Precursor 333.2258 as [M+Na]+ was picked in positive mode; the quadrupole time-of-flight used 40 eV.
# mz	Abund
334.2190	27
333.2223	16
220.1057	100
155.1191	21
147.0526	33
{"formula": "C16H30N4O2", "smiles": "CN1CCN(C(=O)CCNC(=O)N2CCCC(C)(C)C2)CC1"}
